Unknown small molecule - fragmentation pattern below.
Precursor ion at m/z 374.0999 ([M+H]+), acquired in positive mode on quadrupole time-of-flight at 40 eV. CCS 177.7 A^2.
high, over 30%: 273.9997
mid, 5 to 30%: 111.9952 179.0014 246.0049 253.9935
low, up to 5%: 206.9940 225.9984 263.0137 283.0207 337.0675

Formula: C15H15ClF3N5O
Smiles: NC1CCN(C(=O)c2cnn(-c3ncccc3Cl)c2C(F)(F)F)CC1
Name: 1-[1-(3-chloropyridin-2-yl)-5-(trifluoromethyl)-1H-pyrazole-4-carbonyl]piperidin-4-amine
